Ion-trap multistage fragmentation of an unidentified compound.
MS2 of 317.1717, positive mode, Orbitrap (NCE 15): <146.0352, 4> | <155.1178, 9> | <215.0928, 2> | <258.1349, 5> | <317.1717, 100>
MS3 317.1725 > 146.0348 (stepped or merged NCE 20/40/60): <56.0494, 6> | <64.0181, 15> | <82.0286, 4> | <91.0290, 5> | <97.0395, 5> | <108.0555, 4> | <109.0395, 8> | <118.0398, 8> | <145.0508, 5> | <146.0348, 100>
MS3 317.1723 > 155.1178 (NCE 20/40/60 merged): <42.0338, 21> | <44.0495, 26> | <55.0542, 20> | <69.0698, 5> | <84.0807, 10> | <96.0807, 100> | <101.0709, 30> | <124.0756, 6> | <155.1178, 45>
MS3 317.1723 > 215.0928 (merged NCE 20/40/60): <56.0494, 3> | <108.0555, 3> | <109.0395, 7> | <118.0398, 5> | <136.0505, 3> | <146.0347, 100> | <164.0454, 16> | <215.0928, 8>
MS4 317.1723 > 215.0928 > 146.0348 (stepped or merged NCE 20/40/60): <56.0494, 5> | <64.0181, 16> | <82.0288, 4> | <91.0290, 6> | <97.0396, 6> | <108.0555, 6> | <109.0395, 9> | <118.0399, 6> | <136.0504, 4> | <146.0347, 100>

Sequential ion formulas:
C15H21N6O2+ -(C8H17N3O)-> C7H4N3O+
C15H21N6O2+ -(C7H6N4O)-> C8H15N2O+
C15H21N6O2+ -(C4H10N2O)-> C11H11N4O+ -(C4H7N)-> C7H4N3O+
Which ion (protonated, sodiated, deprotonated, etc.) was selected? [M+H]+
What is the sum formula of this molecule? C15H20N6O2
Structure, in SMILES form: CNC(=O)CN1CCC(NC(=O)c2cnn3cccnc23)CC1
